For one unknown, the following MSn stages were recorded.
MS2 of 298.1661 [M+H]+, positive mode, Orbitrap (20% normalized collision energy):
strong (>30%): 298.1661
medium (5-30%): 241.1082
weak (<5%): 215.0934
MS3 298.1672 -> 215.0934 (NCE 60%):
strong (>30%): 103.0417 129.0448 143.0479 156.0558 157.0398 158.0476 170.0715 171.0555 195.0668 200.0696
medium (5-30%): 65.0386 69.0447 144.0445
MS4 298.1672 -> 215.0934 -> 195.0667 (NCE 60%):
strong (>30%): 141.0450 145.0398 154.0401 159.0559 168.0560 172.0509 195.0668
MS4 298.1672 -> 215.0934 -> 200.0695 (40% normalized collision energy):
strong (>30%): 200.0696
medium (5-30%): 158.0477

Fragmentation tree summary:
C16H20N5O+ -(C5H9N)-> C11H11N4O+ -(H4O)-> C11H7N4+
C16H20N5O+ -(C5H9N)-> C11H11N4O+ -(CH3)-> C10H8N4O+
Based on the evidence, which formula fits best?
C16H19N5O
Assigned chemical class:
Amines
State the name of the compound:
Pipofezine
Output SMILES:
CN1CCN(c2cc3c(nn2)Oc2ccccc2N3C)CC1
